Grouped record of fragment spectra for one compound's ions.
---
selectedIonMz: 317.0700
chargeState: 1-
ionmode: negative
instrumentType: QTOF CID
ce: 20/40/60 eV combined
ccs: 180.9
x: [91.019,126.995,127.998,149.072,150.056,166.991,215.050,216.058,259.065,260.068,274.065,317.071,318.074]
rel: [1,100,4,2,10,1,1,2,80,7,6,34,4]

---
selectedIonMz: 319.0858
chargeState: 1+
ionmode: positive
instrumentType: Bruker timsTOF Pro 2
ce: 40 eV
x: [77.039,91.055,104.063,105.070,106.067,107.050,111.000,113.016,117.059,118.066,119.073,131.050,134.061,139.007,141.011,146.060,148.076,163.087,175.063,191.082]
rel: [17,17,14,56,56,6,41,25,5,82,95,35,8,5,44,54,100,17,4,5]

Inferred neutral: 318.0773 from 317.0700 as [M-H]-, 318.0785 from 319.0858 as [M+H]+
{"formula": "C16H15ClN2O3", "fragments": "from the [M-H]- precursor, 274.065 C15H13ClNO2-; 150.056 C8H8NO2-; 126.995 C6H4ClO-", "smiles": "NC(=O)Cc1ccc(NC(=O)COc2ccc(Cl)cc2)cc1"}
